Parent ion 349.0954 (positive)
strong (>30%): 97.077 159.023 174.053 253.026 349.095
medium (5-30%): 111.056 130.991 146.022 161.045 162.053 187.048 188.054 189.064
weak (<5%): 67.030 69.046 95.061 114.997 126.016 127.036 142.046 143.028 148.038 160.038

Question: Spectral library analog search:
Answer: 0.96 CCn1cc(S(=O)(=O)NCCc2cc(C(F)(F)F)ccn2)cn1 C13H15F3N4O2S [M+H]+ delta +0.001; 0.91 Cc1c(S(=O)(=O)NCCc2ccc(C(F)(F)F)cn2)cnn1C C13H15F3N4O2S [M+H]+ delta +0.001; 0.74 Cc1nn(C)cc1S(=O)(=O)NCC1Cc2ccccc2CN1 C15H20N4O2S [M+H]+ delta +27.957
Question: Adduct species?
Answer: [M+H]+
Question: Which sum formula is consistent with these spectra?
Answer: C13H15F3N4O2S
Question: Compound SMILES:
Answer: CCn1cc(S(=O)(=O)NCCc2ccc(C(F)(F)F)cn2)cn1
Question: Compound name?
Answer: 1-ethyl-N-{2-[5-(trifluoromethyl)pyridin-2-yl]ethyl}-1H-pyrazole-4-sulfonamide
Question: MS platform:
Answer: Bruker timsTOF Pro 2
Question: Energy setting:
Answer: 20/40/60 eV combined
